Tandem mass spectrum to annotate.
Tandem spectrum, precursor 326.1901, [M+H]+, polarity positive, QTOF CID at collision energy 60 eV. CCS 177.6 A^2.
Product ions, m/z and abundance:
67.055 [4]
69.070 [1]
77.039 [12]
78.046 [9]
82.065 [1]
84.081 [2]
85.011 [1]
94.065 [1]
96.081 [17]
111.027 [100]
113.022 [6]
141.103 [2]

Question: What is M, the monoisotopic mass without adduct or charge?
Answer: 325.1824
Question: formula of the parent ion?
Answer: C16H28N3O2S+
Question: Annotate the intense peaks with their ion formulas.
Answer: 111.027 C6H7S+, 96.081 C6H10N+, 78.046 C6H6+, 77.039 C6H5+, 67.055 C5H7+
Question: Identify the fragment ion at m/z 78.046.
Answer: C6H6+
Question: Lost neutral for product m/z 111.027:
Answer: C10H21N3O2
Question: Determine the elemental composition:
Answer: C16H27N3O2S
Question: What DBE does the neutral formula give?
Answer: 5
Question: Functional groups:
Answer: amide; alcohol; tertiary amine; pyrrolidine; thiophene
Question: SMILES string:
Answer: Cc1ccc(CNC(=O)CN2CCC(N(C)CCO)C2C)s1
